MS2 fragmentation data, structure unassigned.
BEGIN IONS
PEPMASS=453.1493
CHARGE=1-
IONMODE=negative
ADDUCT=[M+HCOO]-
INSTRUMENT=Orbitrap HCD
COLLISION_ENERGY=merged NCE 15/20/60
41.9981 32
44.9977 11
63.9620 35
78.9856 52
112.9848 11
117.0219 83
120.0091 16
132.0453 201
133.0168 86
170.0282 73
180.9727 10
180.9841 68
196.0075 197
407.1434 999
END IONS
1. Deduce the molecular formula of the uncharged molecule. C23H24N2O3S
2. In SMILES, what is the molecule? CS(=O)(=O)c1cccc(NC(=O)N2CCC(c3cccc4ccccc34)CC2)c1
